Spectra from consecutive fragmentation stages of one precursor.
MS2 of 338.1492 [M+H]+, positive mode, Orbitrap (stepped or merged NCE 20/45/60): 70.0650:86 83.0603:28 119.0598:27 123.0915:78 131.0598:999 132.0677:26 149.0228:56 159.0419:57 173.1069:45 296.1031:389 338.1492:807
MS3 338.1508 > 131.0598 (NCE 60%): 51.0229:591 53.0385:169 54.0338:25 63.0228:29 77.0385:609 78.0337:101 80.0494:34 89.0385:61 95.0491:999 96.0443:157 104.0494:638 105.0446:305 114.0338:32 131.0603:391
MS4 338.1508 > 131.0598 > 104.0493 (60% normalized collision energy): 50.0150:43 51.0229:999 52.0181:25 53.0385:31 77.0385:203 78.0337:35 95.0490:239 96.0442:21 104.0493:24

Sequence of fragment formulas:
C19H20N3O3+ -(C11H13NO3)-> C8H7N2+ -(CHN)-> C7H6N+
formula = C19H19N3O3
smiles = CC(C)n1cnc2cc(CNC(=O)c3ccc4c(c3)OCO4)ccc21
name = N-{[1-(PROPAN-2-YL)-1H-1,3-BENZODIAZOL-5-YL]METHYL}-2H-1,3-BENZODIOXOLE-5-CARBOXAMIDE
